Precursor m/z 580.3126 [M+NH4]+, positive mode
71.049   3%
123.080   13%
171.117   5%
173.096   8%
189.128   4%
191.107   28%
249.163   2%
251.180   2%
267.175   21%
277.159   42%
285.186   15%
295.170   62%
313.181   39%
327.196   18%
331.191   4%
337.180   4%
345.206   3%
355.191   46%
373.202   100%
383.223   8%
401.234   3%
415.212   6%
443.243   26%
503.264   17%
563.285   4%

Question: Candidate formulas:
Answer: C16H39F5N10O4S (-1.6 ppm), C30H42O10 (+1.7 ppm), C22H37F3N10O2S (+2.5 ppm), C22H43N8O5PS (-4.8 ppm); 177 CHNOPSFCl formulas within 5 ppm
Question: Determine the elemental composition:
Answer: C30H42O10
Question: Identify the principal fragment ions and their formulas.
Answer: 503.264 C28H39O8+, 443.243 C26H35O6+, 383.223 C24H31O4+, 373.202 C22H29O5+, 355.191 C22H27O4+, 191.107 C12H15O2+, 173.096 C12H13O+, 123.080 C8H11O+
Question: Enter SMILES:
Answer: CCCC(=O)OC1C(C)CC2(OC(C)=O)C(=O)C3(C)C4CC(C)(C)C(OC(C)=O)C4C(=O)C3(C)C(OC(C)=O)C12
Question: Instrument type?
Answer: Orbitrap ID-X
Question: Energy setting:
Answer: 20% (normalized)
